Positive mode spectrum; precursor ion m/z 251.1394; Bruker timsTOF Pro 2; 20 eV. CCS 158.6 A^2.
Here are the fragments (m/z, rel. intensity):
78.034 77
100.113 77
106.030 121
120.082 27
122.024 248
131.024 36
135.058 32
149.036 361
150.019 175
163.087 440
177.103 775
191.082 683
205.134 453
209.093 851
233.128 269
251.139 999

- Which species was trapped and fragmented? [M+H]+
- Calc. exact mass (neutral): 250.1317
- m/z 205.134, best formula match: C12H17N2O+
- Neutral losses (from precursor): H2O (water) to 233.128, C3H6 (propene) to 209.093, CH2O2 (formic acid (or H2O + CO)) to 205.134, C3H6O2 (C3H6O2 (methyl acetate or propionic acid)) to 177.103
- Top-ranked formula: C13H18N2O3
- Can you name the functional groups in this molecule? carboxylic acid, amide, pyridine
- Inferred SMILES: CCCN(CCC)C(=O)c1cccc(C(=O)O)n1
